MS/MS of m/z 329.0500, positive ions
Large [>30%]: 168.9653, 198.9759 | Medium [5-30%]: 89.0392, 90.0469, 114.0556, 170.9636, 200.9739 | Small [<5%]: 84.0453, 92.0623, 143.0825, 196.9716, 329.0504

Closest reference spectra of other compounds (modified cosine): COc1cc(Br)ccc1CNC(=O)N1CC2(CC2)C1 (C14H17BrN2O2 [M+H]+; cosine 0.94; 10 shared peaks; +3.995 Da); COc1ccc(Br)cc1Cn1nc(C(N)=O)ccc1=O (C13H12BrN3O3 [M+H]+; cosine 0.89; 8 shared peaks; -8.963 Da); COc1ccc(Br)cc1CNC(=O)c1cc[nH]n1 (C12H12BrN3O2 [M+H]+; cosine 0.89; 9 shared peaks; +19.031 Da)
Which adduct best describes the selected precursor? [M+H]+
Predicted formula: C13H17BrN2O3
Proposed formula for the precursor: C13H18BrN2O3+
MS2 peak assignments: 198.9759 C8H8BrO+; 168.9653 C7H6Br+; 114.0556 C5H8NO2+; 90.0469 C7H6+; 89.0392 C7H5+
functional_groups: alcohol; methoxy; urea; benzene ring; aryl bromide
Putative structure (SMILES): COc1cc(Br)ccc1CNC(=O)N1CC(CO)C1
MS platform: Bruker timsTOF Pro 2
Collision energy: 20/40/60 eV combined
Collision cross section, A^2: 169.3
